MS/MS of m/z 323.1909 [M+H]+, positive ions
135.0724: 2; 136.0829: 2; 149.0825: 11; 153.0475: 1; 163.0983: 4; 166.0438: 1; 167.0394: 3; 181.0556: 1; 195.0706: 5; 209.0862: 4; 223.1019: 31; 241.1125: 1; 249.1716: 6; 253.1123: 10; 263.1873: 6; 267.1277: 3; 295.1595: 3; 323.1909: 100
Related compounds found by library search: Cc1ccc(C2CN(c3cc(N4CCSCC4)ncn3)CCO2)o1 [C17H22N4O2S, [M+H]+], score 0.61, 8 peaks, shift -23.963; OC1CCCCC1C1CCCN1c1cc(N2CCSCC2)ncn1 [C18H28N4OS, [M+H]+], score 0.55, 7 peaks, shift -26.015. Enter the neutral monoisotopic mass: 322.1827. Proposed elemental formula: C16H26N4OS. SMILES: c1(N2CCOC(C(C)(C)C)C2)cc(N2CCSCC2)ncn1. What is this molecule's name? 2-tert-butyl-4-[6-(thiomorpholin-4-yl)pyrimidin-4-yl]morpholine. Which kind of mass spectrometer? Bruker timsTOF Pro 2. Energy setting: 20/40/60 eV combined. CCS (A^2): 185.7.
